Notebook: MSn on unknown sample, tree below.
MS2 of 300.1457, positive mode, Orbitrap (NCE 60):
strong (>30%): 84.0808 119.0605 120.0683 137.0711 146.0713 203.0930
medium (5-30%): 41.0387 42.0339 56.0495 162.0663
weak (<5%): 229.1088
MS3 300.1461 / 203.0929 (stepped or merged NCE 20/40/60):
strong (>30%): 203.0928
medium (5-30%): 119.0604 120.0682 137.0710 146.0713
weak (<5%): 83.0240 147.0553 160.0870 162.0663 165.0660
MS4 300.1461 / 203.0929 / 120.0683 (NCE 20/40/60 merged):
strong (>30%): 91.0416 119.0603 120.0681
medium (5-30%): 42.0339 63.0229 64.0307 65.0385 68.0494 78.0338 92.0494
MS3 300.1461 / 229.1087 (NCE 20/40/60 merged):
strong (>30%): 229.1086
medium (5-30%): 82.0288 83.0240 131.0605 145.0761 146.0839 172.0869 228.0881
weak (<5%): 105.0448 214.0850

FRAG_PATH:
C15H18N5O2+, minus C5H7NO gives C10H11N4O+, minus C3H3N2O gives C7H8N2+
C15H18N5O2+, minus C3H5NO gives C12H13N4O+
Question: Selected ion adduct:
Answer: [M+H]+
Question: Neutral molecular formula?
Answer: C15H17N5O2
Question: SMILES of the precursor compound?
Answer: n1c(C)noc1-c1ccc(N2CCN(C3CC3)C(=O)C2)nc1
